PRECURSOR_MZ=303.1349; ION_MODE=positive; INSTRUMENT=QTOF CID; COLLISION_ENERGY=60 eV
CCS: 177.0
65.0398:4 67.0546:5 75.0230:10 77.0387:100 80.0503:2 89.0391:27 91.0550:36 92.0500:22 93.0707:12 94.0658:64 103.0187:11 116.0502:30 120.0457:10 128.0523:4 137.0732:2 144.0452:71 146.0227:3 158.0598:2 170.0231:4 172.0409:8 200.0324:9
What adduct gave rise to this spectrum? [M+H]+. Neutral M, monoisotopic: 302.1267. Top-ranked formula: C16H18N2O4. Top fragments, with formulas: 144.0452 C9H6NO+; 116.0502 C8H6N+; 94.0658 C6H8N+; 93.0707 C7H9+; 92.0500 C6H6N+; 91.0550 C7H7+; 89.0391 C7H5+; 77.0387 C6H5+. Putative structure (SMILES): NC(=O)c1cccc(NC(=O)C2(C(=O)O)CC3(CCC3)C2)c1. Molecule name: 2-[(3-carbamoylphenyl)carbamoyl]spiro[3.3]heptane-2-carboxylic acid.
